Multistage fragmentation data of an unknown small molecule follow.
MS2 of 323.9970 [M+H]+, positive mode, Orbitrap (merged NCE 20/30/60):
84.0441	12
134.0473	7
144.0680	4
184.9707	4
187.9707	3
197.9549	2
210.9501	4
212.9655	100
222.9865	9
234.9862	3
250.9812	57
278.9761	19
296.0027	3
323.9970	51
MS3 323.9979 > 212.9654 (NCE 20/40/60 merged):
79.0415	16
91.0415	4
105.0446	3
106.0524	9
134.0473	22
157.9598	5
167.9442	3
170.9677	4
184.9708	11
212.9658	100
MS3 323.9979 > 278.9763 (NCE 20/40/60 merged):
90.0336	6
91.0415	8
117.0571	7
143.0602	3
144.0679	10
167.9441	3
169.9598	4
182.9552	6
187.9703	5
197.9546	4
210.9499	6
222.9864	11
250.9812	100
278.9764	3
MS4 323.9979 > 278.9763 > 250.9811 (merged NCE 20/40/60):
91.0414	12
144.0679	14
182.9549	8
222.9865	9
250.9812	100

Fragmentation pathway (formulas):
C12H11BrN3O3+ -(C5H5NO2)-> C7H6BrN2O+
C12H11BrN3O3+ -(CH3NO)-> C11H8BrN2O2+ -(CO)-> C10H8BrN2O+
{"formula": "C12H10BrN3O3", "smiles": "O=C1CCC(N2Cc3cc(Br)cnc3C2=O)C(=O)N1", "name": "3-(3-bromo-7-oxo-5,7-dihydro-6H-pyrrolo[3,4-b]pyridin-6-yl)piperidine-2,6-dione"}
